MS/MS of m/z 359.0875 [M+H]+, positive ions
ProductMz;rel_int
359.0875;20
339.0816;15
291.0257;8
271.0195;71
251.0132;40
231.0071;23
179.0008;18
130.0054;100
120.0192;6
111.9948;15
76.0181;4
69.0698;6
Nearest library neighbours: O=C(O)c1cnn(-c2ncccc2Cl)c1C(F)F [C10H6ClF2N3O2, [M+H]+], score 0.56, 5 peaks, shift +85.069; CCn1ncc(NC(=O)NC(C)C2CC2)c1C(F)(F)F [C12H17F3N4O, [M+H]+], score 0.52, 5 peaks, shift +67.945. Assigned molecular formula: C15H14ClF3N4O. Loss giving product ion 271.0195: C5H9F. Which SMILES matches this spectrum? O=C(NC1CCCC1)c1cnn(-c2ncccc2Cl)c1C(F)(F)F. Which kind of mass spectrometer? Orbitrap ID-X. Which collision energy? stepped or merged NCE 20/30/60.
